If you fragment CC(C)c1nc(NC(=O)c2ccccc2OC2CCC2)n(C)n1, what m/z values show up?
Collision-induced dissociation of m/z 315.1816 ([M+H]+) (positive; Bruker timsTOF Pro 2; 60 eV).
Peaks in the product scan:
77.0392 6% [C6H5+] | 91.0550 22% [C7H7+] | 93.0339 25% [C6H5O+] | 105.0338 4% [C7H5O+] | 105.0702 3% [C8H9+] | 107.0495 8% [C7H7O+] | 115.0544 2% [C9H7+] | 121.0289 100% [C7H5O2+] | 125.0826 11% [C5H9N4+] | 126.0902 12% | 127.0548 2% [C10H7+] | 128.0622 7% [C10H8+] | 129.0698 2% [C10H9+] | 131.0495 6% [C9H7O+] | 132.0567 5% | 133.0292 5% [C8H5O2+] | 141.1143 24% [C6H13N4+] | 151.0622 31% [C6H7N4O+] | 152.0692 17% | 167.0934 12% [C7H11N4O+]
CCS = 177.1
